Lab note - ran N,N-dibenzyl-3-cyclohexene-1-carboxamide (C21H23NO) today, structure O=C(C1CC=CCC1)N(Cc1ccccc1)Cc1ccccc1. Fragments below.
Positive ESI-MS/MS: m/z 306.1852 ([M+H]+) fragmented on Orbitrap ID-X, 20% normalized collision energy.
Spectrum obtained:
91.0541=40 C7H7+
120.0806=3 C8H10N+
138.0913=3 C8H12NO+
181.1012=10 C14H13+
306.1854=100 C21H24NO+
